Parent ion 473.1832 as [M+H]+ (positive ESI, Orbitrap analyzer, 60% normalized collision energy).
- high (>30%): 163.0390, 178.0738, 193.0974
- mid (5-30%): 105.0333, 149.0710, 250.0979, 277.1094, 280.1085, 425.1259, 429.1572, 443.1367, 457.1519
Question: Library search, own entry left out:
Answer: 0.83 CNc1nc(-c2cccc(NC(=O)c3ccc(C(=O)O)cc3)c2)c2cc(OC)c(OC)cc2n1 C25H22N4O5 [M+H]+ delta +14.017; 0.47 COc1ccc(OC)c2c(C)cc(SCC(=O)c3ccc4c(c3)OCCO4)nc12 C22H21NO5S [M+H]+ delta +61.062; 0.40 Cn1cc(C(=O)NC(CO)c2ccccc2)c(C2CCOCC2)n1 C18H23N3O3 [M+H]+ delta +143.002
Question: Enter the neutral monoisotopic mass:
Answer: 472.1747
Question: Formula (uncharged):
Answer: C26H24N4O5
Question: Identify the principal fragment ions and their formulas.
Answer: 457.1519 C25H21N4O5+, 443.1367 C24H19N4O5+, 425.1259 C24H17N4O4+, 280.1085 C16H14N3O2+, 277.1094 C16H13N4O+, 250.0979 C15H12N3O+, 163.0390 C9H7O3+, 105.0333 C7H5O+
Question: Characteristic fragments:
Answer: 105.0333 = benzoyl
Question: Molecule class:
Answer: Benzenoids > Benzene and substituted derivatives > Anilides
Question: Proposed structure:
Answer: c1c(NC(=O)c2ccc(C(=O)OC)cc2)cccc1-c1nc(NC)nc2cc(OC)c(OC)cc12
Question: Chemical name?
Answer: Lotamilast
